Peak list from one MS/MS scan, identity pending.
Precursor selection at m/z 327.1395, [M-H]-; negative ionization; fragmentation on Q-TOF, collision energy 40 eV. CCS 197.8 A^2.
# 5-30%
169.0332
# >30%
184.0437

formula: C15H24N2O4S
rdbe: 5
smiles: CCc1ccccc1S(=O)(=O)NCC(O)CN1CCOCC1
name: 2-ethyl-N-[2-hydroxy-3-(morpholin-4-yl)propyl]benzene-1-sulfonamide
